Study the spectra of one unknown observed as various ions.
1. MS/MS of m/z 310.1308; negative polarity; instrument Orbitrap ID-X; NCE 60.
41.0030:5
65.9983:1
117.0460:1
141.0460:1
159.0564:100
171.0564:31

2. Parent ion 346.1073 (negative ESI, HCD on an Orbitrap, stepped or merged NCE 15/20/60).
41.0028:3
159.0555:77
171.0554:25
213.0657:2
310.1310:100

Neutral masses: 311.1381 from 310.1308 as [M-H]-, 311.1379 from 346.1073 as [M+Cl]-.
Question: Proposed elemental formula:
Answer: C16H17N5O2
Question: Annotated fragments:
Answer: from the [M+Cl]- precursor, 310.1310 C16H16N5O2-
Question: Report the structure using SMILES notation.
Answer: Cn1cc(NC(=O)CCCc2nc(=O)c3ccccc3[nH]2)cn1
